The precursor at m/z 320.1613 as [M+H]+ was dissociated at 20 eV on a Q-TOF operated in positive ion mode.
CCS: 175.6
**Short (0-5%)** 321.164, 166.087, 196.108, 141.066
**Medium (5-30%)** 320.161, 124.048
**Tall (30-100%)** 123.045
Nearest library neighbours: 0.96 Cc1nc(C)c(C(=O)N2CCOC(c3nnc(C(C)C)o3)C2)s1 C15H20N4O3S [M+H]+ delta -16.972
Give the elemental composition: C16H21N3O4
Assign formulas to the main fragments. 123.045 C7H7O2+
Which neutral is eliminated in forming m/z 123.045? C9H15N3O2
2D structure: Cc1cc(C(=O)N2CCOC(c3nnc(C(C)C)o3)C2)c(C)o1
